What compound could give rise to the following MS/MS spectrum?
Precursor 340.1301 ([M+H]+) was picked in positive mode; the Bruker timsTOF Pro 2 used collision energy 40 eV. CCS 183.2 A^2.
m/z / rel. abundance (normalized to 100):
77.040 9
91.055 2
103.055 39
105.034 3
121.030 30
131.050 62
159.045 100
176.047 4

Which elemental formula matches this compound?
C18H17N3O4
Which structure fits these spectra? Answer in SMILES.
c1cc(C(=O)N2CCc3[nH]nc(C(=O)OC)c3C2)ccc1OCC#C
Library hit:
methyl 5-[4-(prop-2-yn-1-yloxy)benzoyl]-1H,4H,5H,6H,7H-pyrazolo[4,3-c]pyridine-3-carboxylate
